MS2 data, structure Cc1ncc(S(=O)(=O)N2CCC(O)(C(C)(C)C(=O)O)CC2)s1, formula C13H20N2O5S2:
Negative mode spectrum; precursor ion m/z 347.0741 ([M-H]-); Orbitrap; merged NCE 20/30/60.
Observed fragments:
- s (over 30%): 87.045 [C4H7O2-] / 347.073 [C13H19N2O5S2-] / 259.021 [C9H11N2O3S2-]
- m (5 to 30%): 162.022 [C5H8NO3S-] / 69.034 [C4H5O-]
- w (up to 5%): 98.061 [C5H8NO-] / 98.006 [C4H4NS-] / 176.979 [C4H5N2O2S2-] / 41.003 [C2HO-] / 188.979 [C5H5N2O2S2-] / 125.017
